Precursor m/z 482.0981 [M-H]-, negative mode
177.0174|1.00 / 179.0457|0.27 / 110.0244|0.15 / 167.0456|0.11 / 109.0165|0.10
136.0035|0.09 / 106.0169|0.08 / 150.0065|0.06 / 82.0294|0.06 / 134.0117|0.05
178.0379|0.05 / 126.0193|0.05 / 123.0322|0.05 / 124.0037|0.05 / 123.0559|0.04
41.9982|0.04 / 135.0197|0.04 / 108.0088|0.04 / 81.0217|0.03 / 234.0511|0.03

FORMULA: C24H19F2N3O4S
RDBE: 16
SMILES: O=C1c2c(O)c(=O)ccn2N(C2c3ccccc3SCc3c2ccc(F)c3F)C2COCCN12
NAME: Baloxavir
INSTRUMENT: Orbitrap ID-X
COLLISION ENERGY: NCE 60%
